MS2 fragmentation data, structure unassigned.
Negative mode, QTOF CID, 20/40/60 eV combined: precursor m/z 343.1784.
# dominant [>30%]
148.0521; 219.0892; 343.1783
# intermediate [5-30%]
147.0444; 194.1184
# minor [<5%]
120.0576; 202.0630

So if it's [M-H]-, the molecule itself is 343.1784 + 1.0073 = 344.1857 Da.
The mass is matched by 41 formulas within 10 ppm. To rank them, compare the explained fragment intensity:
C11H24N10OS +0.4 ppm, 100%
C16H29N2O4P -2.4 ppm, 100%
C18H24N4O3 +2.4 ppm, 100%
C13H25ClN8O +4.9 ppm, 100%
Rather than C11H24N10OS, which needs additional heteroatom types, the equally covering C18H24N4O3 is selected (+2.4 ppm, RDBE 9).
Working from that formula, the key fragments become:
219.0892 C10H11N4O2-, loss of C8H12O
194.1184 C11H16NO2-, loss of C7H7N3O
148.0521 C7H6N3O-, loss of C11H17NO2
120.0576 C6H6N3-, loss of C12H17NO3
Assigned: 2-(2-cyclohexylacetamido)-N-(2-oxo-2,3-dihydro-1H-1,3-benzodiazol-5-yl)propanamide / C18H24N4O3 / CC(NC(=O)CC1CCCCC1)C(=O)Nc1ccc2[nH]c(=O)[nH]c2c1
